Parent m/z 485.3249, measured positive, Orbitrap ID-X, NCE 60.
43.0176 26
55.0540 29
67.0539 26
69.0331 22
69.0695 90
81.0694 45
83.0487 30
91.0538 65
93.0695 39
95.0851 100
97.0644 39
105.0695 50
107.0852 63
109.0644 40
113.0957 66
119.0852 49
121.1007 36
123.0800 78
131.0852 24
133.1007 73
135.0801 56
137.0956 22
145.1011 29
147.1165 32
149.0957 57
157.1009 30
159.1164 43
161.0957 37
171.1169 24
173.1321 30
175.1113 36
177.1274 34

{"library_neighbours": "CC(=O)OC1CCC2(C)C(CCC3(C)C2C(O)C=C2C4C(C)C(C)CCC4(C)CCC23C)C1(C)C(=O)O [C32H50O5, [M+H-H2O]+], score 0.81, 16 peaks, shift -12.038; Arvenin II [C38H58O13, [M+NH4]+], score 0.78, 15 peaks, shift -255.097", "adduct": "[M+H-2H2O]+", "candidate_formulas": "C25H48F4O6 (+0.1 ppm), C30H48O7 (-2.4 ppm), C31H52O2S2 (-4.1 ppm); 54 CHNOPSFCl formulas within 5 ppm", "formula": "C30H48O7", "fragments": "123.0800 C8H11O+; 95.0851 C7H11+; 69.0695 C5H9+", "diagnostic_ions": "69.0695 = prenyl cation", "class": "Lipids and lipid-like molecules / Steroids and steroid derivatives", "np_class": "Terpenoids / Triterpenoids", "name": "Cucurbitacin IIb", "smiles": "CC(C)(O)CCC(=O)C(C)(O)C1C(O)CC2(C)C3CC=C4C(CC(O)C(O)C4(C)C)C3(C)C(=O)CC12C", "main_family": "Cucurbitaceae"}
